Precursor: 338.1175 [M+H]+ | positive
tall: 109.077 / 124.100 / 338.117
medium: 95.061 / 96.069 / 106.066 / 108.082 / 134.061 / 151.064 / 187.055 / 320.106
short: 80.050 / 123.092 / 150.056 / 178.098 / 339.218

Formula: C15H19N3O4S
Identify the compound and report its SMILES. CCn1nc(C)c(S(=O)(=O)Nc2ccc(C(=O)O)cc2C)c1C
MS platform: Bruker timsTOF Pro 2
CE: 20/40/60 eV combined
CCS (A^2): 178.4
